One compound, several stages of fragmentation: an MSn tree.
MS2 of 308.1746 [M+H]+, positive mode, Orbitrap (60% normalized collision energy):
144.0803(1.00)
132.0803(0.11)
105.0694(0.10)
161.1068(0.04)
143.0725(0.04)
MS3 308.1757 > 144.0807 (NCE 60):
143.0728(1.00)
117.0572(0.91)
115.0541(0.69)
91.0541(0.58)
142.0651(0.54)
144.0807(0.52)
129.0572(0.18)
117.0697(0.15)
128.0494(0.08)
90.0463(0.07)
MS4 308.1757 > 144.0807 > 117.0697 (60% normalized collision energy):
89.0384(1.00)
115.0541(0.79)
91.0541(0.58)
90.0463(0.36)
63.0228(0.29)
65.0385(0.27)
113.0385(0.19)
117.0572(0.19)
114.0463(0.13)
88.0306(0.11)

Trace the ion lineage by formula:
C19H22N3O+ -(C9H12N2O)-> C10H10N+ -(CHN)-> C9H9+
What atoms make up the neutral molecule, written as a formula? C19H21N3O. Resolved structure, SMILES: CC(NC(=O)N1CCC2Cc3ncccc3C21)c1ccccc1.
